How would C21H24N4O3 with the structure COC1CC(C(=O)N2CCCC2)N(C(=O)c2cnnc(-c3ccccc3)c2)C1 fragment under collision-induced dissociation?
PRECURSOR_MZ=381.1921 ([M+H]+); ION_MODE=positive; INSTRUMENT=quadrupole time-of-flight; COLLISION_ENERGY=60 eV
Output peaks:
127.0550 <100%> 156.0688 <81%>(C10H8N2+) 155.0612 <17%>(C10H7N2+) 129.0584 <10%> 222.1017 <10%>(C14H12N3+) 250.0978 <8%>(C15H12N3O+) 104.0498 <7%>(C7H6N+) 98.0605 <6%>(C5H8NO+) 130.0656 <5%> 77.0391 <4%>(C6H5+) 195.0925 <4%> 205.0769 <4%> 126.0470 <4%> 185.0721 <3%>(C11H9N2O+) 196.0874 <3%>(C12H10N3+) 249.0904 <3%>
CCS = 194.1
